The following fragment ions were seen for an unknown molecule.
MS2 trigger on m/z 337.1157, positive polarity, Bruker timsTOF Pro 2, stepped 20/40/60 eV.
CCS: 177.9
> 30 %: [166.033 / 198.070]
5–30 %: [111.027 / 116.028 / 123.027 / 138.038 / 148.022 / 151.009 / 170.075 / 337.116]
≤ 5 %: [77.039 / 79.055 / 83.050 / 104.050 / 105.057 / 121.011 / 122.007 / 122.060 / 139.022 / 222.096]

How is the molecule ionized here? [M+H]+. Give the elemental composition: C15H20N4OS2. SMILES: CC(C)C(Sc1nncn1C)C(=O)N1CCc2sccc2C1.
